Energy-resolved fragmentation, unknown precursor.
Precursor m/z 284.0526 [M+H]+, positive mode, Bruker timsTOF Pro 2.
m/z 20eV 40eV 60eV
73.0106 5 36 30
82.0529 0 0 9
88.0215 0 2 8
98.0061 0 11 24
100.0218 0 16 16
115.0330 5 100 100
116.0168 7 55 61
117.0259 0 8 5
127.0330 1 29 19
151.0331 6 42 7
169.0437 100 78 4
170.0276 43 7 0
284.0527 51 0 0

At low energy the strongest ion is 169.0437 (C7H9N2OS+), but at high energy 115.0330 (C4H7N2S+) outgrows it.
1. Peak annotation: 169.0437 C7H9N2OS+, 151.0331 C7H7N2S+, 127.0330 C5H7N2S+, 116.0168 C4H6NOS+, 115.0330 C4H7N2S+, 100.0218 C4H6NS+, 98.0061 C4H4NS+, 73.0106 C3H5S+
2. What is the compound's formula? C11H13N3O2S2
3. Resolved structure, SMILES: Cc1csc(=O)n1CCc1nc(C2CSC2)no1
